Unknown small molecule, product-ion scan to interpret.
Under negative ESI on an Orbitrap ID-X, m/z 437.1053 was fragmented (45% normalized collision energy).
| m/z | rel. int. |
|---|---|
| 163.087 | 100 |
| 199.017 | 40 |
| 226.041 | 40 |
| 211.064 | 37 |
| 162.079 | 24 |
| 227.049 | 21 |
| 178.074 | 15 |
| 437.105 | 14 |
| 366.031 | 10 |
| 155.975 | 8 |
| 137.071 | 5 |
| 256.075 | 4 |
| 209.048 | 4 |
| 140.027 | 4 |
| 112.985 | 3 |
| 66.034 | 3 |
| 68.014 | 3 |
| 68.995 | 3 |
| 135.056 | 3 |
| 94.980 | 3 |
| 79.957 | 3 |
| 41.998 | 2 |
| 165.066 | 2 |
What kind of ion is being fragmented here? [M-H]-. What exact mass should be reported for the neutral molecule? 438.1129. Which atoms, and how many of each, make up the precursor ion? C19H22ClN4O4S-. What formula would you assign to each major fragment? 366.031 C15H13ClN3O4S-, 211.064 C10H12ClN2O-, 155.975 C5H2NO3S-. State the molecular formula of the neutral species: C19H23ClN4O4S. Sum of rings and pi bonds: 10. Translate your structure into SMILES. Cc1ccc(Cl)cc1NC(=O)CN(C)S(=O)(=O)c1c[nH]c(C(=O)N2CCCC2)c1. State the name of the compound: N-(5-CHLORO-2-METHYLPHENYL)-2-[N-METHYL5-(PYRROLIDINE-1-CARBONYL)-1H-PYRROLE-3-SULFONAMIDO]ACETAMIDE.
